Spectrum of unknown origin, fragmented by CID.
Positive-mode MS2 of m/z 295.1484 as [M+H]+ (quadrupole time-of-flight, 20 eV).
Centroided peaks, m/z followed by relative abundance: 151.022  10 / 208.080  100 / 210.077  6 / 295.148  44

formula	C15H22N2O2S
smiles	CSc1ccccc1C(=O)NCC(C)N1CCOCC1
